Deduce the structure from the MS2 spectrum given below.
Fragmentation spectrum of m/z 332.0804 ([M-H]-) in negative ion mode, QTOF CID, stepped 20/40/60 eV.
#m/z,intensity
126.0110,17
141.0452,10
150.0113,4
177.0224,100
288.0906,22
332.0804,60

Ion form [M-H]-; neutral M computed as 332.0804 + 1.0073 = 333.0877.
Exam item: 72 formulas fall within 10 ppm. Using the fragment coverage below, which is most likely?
C15H16N3O4P -0.5 ppm, 100%
C16H16ClN3O3 -1.0 ppm, 100%
C14H12FN5O4 +1.0 ppm, 100%
C17H11N5O3 +4.5 ppm, 100%
Product-ion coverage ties C16H16ClN3O3 with C17H11N5O3; formula assigned as C16H16ClN3O3 (-1.0 ppm, RDBE 10).
Explaining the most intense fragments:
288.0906 C15H15ClN3O-, loss of carbon dioxide (CO2)
177.0224 C9H6ClN2-, loss of C7H9NO3
141.0452 C9H5N2-, loss of C7H10ClNO3
Answer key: 1-[1-(3-chlorophenyl)-1H-pyrazole-3-carbonyl]-3-methylpyrrolidine-3-carboxylic acid (C16H16ClN3O3); SMILES CC1(C(=O)O)CCN(C(=O)c2ccn(-c3cccc(Cl)c3)n2)C1
